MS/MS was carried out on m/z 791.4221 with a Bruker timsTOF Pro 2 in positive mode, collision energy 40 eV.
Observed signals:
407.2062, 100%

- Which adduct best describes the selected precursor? [2M+Na]+
- Top-ranked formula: C21H28N4O3
- Exercise: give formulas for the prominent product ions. 407.2062 C21H28N4NaO3+
- RDBE: 10
